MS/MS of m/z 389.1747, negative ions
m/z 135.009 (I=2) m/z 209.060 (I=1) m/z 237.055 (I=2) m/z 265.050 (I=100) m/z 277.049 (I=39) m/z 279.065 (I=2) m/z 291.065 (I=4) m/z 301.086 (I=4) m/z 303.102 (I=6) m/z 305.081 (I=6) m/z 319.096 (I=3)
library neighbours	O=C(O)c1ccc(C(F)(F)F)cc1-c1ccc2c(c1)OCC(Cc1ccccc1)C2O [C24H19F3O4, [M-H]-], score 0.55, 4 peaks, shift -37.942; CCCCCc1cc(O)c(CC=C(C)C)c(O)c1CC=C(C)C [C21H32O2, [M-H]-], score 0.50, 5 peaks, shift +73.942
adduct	[M-H]-
formula	C25H26O4
rdbe	13
name	Corylifol A
smiles	CC(C)=CCCC(C)=CCc1cc(-c2coc3cc(O)ccc3c2=O)ccc1O
instrument	Orbitrap ID-X
collision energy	NCE 60
